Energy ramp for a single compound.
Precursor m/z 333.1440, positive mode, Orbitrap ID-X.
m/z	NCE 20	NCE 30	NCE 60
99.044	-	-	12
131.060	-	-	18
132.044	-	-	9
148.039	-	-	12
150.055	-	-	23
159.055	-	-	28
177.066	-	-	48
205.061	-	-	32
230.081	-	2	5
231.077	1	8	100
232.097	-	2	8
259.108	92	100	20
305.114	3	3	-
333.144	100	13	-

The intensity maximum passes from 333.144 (C17H21N2O5+) at low energy to 231.077 (C12H11N2O3+) at high energy.
Question: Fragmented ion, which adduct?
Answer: [M+H]+
Question: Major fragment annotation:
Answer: 259.108 C14H15N2O3+, 231.077 C12H11N2O3+, 205.061 C10H9N2O3+, 177.066 C9H9N2O2+, 159.055 C9H7N2O+, 131.060 C8H7N2+, 99.044 C5H7O2+
Question: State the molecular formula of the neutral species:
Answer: C17H20N2O5
Question: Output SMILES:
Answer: CCOC(=O)C(CC)c1cc2n(c(=O)c1C#N)CCC21OCCO1
